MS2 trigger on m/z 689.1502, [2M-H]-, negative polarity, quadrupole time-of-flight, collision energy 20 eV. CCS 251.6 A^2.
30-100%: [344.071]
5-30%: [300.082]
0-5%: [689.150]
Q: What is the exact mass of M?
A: 345.0783
Q: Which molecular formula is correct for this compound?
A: C16H15N3O4S
Q: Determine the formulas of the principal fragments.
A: 344.071 C16H14N3O4S-, 300.082 C15H14N3O2S-
Q: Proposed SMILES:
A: c1(CNC(=O)c2ccc3c(c2)CCC(=O)N3C)nc(C(=O)O)cs1
